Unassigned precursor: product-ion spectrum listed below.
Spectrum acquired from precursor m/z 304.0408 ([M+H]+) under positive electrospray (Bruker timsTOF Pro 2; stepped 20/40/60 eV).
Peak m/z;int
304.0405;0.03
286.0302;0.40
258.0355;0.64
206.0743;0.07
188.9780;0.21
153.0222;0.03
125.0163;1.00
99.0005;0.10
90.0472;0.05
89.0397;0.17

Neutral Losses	H2O (water) to 286.0302; CH2O2 (formic acid (or H2O + CO)) to 258.0355
Formula	C12H14ClNO4S
Smiles	c1ccc(Cl)c(C)c1S(=O)(=O)N1CCC(C(=O)O)C1
